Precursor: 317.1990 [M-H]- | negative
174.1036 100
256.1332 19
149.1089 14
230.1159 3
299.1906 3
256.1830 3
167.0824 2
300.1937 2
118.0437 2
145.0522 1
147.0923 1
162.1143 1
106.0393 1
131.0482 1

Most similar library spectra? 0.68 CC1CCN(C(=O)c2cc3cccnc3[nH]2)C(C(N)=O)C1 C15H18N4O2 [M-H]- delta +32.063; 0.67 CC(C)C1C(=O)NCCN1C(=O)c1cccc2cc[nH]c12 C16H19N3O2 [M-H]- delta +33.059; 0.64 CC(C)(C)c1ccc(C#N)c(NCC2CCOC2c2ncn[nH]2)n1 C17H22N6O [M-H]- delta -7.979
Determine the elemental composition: C17H26N4O2
What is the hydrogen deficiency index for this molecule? 7
Structure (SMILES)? NC(=O)C1(NC(=O)c2cc(C3CCCCC3)n[nH]2)CCCCC1
MS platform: Bruker timsTOF Pro 2
Collision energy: 60 eV
Collision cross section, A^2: 187.7
